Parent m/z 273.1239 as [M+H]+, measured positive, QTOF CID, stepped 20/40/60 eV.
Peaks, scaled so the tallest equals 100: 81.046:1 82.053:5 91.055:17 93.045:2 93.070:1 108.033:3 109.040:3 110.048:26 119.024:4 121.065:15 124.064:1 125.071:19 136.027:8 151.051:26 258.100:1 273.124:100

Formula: C15H16N2O3
Smiles: COc1ccc(NC(=O)Cc2ccccc2OC)cn1
